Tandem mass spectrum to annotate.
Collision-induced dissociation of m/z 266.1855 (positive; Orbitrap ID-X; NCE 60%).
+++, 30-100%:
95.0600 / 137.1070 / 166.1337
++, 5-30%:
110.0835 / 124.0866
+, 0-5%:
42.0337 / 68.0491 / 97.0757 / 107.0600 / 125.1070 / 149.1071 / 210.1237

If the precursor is [M+H]+, then M = 266.1855 - 1.0073 = 265.1782 Da.
Against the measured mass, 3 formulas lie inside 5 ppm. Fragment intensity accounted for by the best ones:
C9H24ClN7 +0.2 ppm, 1%
C7H20FN9O +2.8 ppm, 50%
C14H23N3O2 -3.0 ppm, 98%
C14H23N3O2 (-3.0 ppm, RDBE 5) gives the best fit to the product ions.
Proposed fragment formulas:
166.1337 C9H16N3+, loss of C5H8O2 (Boc group as isobutene + CO2)
137.1070 C8H13N2+, loss of C6H11NO2
124.0866 C6H10N3+, loss of C8H14O2
110.0835 C6H10N2+, loss of C8H14NO2
95.0600 C5H7N2+, loss of C9H17NO2
Fragment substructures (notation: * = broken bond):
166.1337 *N1CCc2[nH]nc(C(C)C)c2C1
124.0866 *c1n[nH]c2c1CN(*)CC2
110.0835 *c1[nH]nc(C(C)C)c1*
Final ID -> CC(C)c1n[nH]c2c1CN(C(=O)OC(C)(C)C)CC2 | C14H23N3O2
